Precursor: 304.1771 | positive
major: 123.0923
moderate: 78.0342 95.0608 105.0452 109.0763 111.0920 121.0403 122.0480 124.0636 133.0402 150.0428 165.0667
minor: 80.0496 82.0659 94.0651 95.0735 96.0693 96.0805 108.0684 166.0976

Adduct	[M+H]+
Formula	C15H21N5O2
Precursor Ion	C15H22N5O2+
Fragments	165.0667 C8H9N2O2+, 123.0923 C7H11N2+, 111.0920 C6H11N2+, 109.0763 C6H9N2+, 105.0452 C6H5N2+
Rdbe	8
Smiles	COc1ccc(NC(=O)NCc2c(C)nn(C)c2C)c(C)n1
Instrument	Bruker timsTOF Pro 2
Collision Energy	60 eV
Ccs	178.3
